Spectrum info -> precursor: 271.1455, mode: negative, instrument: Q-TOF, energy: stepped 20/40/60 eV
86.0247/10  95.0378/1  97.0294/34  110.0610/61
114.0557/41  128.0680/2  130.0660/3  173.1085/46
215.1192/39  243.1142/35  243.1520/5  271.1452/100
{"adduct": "[M-H]-", "candidate_formulas": "C7H22FN6O2P (+0.7 ppm), C16H20N2O2 (+1.1 ppm), C11H23F3N2S (-2.3 ppm), C13H21FN2O3 (-3.1 ppm), C15H25ClO2 (-5.6 ppm); 13 CHNOPSFCl formulas within 10 ppm", "formula": "C16H20N2O2", "smiles": "Cc1cccc2c(CCNC(=O)C3(O)CCC3)c[nH]c12"}
